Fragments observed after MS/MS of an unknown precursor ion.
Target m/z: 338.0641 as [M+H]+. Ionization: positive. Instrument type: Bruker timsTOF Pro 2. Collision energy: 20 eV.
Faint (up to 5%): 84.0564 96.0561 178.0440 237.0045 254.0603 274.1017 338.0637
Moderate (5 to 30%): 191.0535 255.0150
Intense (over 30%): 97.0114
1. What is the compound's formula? C14H15N3O3S2
2. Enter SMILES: Cc1cc(S(=O)(=O)Nc2ccnn2Cc2ccsc2)c(C)o1
3. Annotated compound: 2,5-dimethyl-N-{1-[(thiophen-3-yl)methyl]-1H-pyrazol-5-yl}furan-3-sulfonamide
